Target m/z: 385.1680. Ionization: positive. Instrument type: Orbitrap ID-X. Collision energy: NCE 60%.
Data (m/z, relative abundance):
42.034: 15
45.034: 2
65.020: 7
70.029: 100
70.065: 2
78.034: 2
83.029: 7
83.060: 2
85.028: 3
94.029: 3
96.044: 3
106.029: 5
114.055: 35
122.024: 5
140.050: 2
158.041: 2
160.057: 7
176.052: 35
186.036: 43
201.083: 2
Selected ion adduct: [M+H]+. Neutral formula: C17H22F2N4O4. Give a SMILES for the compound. c1(OCC(F)F)cc(C(=O)N2CCN(C(=O)N3CCOCC3)CC2)ccn1.
